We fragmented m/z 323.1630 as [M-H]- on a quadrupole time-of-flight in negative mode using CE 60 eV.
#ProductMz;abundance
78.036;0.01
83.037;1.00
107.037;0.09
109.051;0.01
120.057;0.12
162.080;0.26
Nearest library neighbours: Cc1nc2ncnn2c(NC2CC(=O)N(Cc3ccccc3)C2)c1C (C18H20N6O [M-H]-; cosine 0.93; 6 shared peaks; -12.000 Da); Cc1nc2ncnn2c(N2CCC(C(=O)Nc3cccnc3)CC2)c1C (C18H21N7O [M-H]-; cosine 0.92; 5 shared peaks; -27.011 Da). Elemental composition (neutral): C17H20N6O. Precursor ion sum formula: C17H19N6O-. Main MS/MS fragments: 162.080 C7H8N5-. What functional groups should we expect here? amide; benzene ring; pyrimidine. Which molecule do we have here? N-[2-({5,6-dimethyl-[1,2,4]triazolo[1,5-a]pyrimidin-7-yl}amino)ethyl]-3-methylbenzamide. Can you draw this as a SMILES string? Cc1cccc(C(=O)NCCNc2c(C)c(C)nc3ncnn23)c1.
